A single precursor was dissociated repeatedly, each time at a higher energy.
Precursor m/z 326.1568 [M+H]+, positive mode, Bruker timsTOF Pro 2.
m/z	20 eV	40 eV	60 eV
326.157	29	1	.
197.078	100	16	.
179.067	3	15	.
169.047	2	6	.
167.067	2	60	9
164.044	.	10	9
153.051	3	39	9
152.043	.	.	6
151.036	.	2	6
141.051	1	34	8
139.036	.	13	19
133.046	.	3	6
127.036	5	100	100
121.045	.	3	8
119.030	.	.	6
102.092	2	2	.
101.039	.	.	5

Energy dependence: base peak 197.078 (C11H11F2O+) at low CE -> 127.036 (C7H5F2+) at high CE.
What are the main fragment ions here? 197.078 C11H11F2O+; 179.067 C11H9F2+; 167.067 C10H9F2+; 164.044 C10H6F2+; 153.051 C9H7F2+; 141.051 C8H7F2+; 139.036 C8H5F2+; 127.036 C7H5F2+
Formula: C17H21F2NO3
SMILES: CC1CN(C(=O)C2(c3ccc(F)cc3F)CCOCC2)CCO1
